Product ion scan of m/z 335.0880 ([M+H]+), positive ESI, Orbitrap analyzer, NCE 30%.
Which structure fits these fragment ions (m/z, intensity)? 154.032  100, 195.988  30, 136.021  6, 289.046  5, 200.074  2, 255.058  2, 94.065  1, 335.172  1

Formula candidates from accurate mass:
C16H18N2O2S2 (-0.7 ppm), C11H21F2O5PS (-2.4 ppm), C10H15ClF4N4O2 (-3.7 ppm); 48 CHNOPSFCl formulas within 5 ppm
Neutral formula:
C16H18N2O2S2
Label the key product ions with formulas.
195.988 C8H6NOS2+, 154.032 C7H8NOS+, 136.021 C7H6NS+
Structure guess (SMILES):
CCOC(=O)c1c(NC(=S)Nc2ccccc2)sc(C)c1C
